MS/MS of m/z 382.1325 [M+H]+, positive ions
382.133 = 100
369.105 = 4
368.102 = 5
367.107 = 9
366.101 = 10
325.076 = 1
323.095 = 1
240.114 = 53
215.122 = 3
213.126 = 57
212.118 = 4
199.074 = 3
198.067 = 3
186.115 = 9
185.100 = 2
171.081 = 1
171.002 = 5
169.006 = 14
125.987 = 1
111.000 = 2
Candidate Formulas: C11H20F5N5O2S (-1.5 ppm), C21H20ClN3O2 (+2.1 ppm), C19H24FNO2S2 (+5.2 ppm), C9H22F3N7O2S2 (+6.2 ppm), C14H25FN3O4PS (-9.2 ppm); 115 CHNOPSFCl formulas within 10 ppm
Formula: C21H20ClN3O2
Smiles: COc1cc(Cl)ccc1C(=O)Nc1ccc(-c2cn3c(n2)CCCC3)cc1
Instrument: Bruker timsTOF Pro 2
Collision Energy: 20/40/60 eV combined
Ccs: 203.5
